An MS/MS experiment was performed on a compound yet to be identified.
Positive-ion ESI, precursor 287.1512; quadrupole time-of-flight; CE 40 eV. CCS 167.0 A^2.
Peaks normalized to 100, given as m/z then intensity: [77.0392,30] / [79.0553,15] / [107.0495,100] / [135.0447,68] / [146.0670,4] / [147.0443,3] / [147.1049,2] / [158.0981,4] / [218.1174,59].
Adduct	[M+H]+
Formula	C15H18N4O2
Groups	amide; pyrrolidine; furan
Smiles	O=C(c1ccoc1C1CC1)N1CCCC1Cn1ccnn1
Name	1-{[(2S)-1-(2-cyclopropylfuran-3-carbonyl)pyrrolidin-2-yl]methyl}-1H-1,2,3-triazole
